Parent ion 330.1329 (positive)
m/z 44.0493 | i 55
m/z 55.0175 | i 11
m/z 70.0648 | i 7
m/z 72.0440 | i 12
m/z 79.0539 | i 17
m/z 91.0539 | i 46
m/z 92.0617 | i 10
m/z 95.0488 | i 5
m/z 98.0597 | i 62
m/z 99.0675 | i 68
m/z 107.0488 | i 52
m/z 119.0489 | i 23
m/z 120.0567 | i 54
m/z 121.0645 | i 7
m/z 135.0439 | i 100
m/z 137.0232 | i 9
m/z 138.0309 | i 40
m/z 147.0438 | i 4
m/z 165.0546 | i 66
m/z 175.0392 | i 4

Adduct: [M+H]+
Formula: C18H19NO5
Smiles: CC(Oc1ccc2c(c1)OCO2)C(=O)NCCOc1ccccc1
Instrument: Orbitrap ID-X
Collision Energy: 60% (normalized)
